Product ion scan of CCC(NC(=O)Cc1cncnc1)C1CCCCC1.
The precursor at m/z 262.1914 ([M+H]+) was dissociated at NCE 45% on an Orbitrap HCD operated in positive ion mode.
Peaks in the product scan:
Major [> 30 %]: [138.066 121.040 95.060 69.070]
Moderate [5–30 %]: [140.143 55.054 83.085 262.191 83.060 94.052 111.055 93.045]
